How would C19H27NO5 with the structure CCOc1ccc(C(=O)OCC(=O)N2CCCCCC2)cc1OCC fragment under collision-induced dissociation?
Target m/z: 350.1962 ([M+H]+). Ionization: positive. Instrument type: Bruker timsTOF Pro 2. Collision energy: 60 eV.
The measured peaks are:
above 30% of base peak | 109.0290; 137.0242
5-30% | 81.0337; 107.0132; 165.0553
CCS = 192.8
